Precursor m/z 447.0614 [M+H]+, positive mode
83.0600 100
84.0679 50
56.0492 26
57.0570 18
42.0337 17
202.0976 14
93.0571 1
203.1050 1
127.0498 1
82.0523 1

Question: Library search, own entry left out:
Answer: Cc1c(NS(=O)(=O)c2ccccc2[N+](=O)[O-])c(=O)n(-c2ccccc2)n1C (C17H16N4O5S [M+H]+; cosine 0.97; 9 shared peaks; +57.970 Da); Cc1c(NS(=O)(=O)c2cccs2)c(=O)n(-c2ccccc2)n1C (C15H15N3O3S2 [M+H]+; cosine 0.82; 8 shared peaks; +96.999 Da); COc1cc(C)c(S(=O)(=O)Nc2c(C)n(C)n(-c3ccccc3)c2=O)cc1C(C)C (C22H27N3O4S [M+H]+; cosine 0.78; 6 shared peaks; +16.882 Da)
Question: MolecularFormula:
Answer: C19H18N4O3S3
Question: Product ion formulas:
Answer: 202.0976 C11H12N3O+; 84.0679 C4H8N2+; 83.0600 C4H7N2+
Question: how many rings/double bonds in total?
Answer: 13
Question: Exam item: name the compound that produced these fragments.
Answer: N-(1,5-dimethyl-3-oxo-2-phenyl-2,3-dihydro-1H-pyrazol-4-yl)-2-(methylthio)-1,3-benzothiazole-6-sulfonamide
Question: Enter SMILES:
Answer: CSc1nc2ccc(S(=O)(=O)Nc3c(C)n(C)n(-c4ccccc4)c3=O)cc2s1
Question: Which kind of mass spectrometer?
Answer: Orbitrap ID-X
Question: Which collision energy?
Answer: 60% (normalized)
